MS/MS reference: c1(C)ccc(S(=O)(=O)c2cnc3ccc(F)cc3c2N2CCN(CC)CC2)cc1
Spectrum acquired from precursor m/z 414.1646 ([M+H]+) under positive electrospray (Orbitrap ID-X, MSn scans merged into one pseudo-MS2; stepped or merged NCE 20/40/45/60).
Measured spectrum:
414.164 999; 244.124 360; 187.067 360; 258.140 287; 72.080 188; 84.081 147; 343.091 141; 186.059 133
